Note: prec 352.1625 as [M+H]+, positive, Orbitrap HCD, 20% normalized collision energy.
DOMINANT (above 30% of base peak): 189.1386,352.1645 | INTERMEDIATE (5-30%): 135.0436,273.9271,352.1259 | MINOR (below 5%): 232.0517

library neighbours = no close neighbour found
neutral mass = 351.1558
formula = C18H20F3N3O
fragments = 189.1386 C12H17N2+
smiles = FC(F)(F)c1cccc(OCC2CCN(Cc3ccccn3)CC2)n1
